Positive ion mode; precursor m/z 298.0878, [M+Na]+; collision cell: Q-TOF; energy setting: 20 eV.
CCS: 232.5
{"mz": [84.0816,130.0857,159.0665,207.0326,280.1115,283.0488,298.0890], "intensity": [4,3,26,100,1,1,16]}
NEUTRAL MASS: 275.0980
FORMULA: C15H17NO2S
RDBE: 8
SMILES: CCOc1cccc(CS(=O)Cc2ccccc2)n1
